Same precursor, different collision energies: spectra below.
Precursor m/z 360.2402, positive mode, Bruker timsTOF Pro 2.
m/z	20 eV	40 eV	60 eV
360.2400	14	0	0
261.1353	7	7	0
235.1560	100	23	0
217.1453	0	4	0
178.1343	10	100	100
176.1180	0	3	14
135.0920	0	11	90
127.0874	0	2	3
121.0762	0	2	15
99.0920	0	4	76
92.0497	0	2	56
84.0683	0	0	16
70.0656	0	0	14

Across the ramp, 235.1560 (C12H19N4O+) is the base peak at the low end and 178.1343 (C10H16N3+) at the high end.
{"adduct": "[M+H]+", "fragments": "235.1560 C12H19N4O+, 178.1343 C10H16N3+, 176.1180 C10H14N3+, 135.0920 C8H11N2+, 121.0762 C7H9N2+, 99.0920 C5H11N2+, 92.0497 C6H6N+, 84.0683 C4H8N2+", "formula": "C19H29N5O2", "smiles": "O=C(NCC(=O)N1CCN(Cc2ccccn2)CC1)NC1CCCCC1"}
